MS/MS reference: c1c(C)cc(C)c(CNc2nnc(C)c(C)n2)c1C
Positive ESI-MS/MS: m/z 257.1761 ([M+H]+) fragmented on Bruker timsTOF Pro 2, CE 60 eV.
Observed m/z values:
**≤ 5 %** 89.039; 102.047 [C8H6+]; 107.086 [C8H11+]; 129.071 [C10H9+]
**5–30 %** 79.055; 93.071; 103.055 [C8H7+]; 131.086 [C10H11+]
**> 30 %** 77.039 [C6H5+]; 91.055 [C7H7+]; 105.071 [C8H9+]; 115.055 [C9H7+]; 117.071 [C9H9+]; 133.102 [C10H13+]
